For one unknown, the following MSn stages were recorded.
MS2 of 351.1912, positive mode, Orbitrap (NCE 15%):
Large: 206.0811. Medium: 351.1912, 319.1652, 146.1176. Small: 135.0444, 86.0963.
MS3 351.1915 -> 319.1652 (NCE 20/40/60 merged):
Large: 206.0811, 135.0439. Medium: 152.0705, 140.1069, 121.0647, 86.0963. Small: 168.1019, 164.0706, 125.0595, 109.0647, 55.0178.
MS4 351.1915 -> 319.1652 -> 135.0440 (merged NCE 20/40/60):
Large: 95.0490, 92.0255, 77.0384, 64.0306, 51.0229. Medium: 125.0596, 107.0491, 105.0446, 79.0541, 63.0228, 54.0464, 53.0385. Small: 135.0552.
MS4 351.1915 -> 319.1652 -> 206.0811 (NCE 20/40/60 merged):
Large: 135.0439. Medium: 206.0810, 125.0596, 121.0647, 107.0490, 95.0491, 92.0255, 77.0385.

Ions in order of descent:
C18H27N2O5+ -(CH4O)-> C17H23N2O4+ -(C9H16N2O2)-> C8H7O2+
C18H27N2O5+ -(CH4O)-> C17H23N2O4+ -(C6H11NO)-> C11H12NO3+
Question: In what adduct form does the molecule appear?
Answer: [M+H]+
Question: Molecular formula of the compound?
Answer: C18H26N2O5
Question: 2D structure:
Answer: C(=O)(NCCC(=O)NC(CC(C)C)C(=O)OC)c1cccc(OC)c1
